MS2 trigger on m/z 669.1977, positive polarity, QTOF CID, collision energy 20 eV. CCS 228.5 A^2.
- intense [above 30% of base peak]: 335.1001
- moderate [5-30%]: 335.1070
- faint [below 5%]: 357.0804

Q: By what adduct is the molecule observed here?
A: [2M+H]+
Q: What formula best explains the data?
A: C14H14F4N2O3
